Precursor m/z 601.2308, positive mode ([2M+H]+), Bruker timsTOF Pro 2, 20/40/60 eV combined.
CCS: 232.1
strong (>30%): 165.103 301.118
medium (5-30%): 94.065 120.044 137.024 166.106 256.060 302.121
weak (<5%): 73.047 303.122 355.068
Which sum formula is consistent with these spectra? C16H16N2O4
Name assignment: N-[3-(ethylcarbamoyl)phenyl]-2,6-dihydroxybenzamide
Output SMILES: CCNC(=O)c1cccc(NC(=O)c2c(O)cccc2O)c1
